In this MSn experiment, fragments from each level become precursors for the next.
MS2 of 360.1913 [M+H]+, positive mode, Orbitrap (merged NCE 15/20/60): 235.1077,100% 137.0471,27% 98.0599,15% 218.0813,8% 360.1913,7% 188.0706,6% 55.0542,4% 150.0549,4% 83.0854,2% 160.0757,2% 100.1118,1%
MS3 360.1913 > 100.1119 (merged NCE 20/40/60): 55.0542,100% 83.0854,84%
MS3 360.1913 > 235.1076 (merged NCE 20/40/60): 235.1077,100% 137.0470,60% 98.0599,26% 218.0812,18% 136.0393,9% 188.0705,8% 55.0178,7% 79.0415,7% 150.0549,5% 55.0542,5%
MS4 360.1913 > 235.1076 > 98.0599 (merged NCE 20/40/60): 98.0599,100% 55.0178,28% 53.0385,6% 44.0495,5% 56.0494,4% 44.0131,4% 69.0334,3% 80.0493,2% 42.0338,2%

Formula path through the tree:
C19H26N3O4+ -(C13H12N2O4)-> C6H14N+
C19H26N3O4+ -(C7H11NO)-> C12H15N2O3+ -(C7H7NO2)-> C5H8NO+
Question: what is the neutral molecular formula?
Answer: C19H25N3O4
Question: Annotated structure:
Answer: O=C(NCC1CC(=O)N(c2ccc3c(c2)OCO3)C1)NC1CCCCC1
